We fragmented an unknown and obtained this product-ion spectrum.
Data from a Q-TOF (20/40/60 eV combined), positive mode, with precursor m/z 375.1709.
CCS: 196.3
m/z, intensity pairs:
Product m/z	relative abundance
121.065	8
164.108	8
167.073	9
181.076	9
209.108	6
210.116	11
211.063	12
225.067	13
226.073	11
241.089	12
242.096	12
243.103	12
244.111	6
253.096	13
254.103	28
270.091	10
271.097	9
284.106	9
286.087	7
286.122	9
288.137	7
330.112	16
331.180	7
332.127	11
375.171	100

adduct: [M+H]+
formula: C23H22N2O3
smiles: c1ccc(OC)cc1C=C1CN(CC)Cc2c1nc1ccccc1c2C(=O)O
